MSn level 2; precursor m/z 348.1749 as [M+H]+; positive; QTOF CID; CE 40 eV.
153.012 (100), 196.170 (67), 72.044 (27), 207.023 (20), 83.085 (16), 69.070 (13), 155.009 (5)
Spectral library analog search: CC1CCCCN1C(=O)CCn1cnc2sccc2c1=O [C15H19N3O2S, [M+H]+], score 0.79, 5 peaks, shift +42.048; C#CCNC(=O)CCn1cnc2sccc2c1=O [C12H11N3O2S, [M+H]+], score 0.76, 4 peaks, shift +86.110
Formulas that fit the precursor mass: C18H25N3O2S (+2.5 ppm), C16H27FNO4P (+4.2 ppm), C14H25N3O7 (-4.7 ppm); 50 CHNOPSFCl formulas within 10 ppm
Neutral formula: C18H25N3O2S
Exercise: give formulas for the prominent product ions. 196.170 C12H22NO+, 153.012 C6H5N2OS+, 83.085 C6H11+, 72.044 C3H6NO+, 69.070 C5H9+
Output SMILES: O=C(CCn1cnc2sccc2c1=O)NCC1CCCCCCC1
